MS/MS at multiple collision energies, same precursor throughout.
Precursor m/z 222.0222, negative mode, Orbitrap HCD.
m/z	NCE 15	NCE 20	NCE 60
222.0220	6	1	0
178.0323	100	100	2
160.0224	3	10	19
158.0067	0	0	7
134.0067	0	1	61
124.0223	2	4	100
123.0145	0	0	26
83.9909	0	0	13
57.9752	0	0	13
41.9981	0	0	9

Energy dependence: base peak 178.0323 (C9H8NOS-) at low CE -> 124.0223 (C6H6NS-) at high CE.
Q: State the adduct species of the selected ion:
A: [M-H]-
Q: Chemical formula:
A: C10H9NO3S
Q: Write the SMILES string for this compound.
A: O=C(O)CC1Sc2ccccc2NC1=O
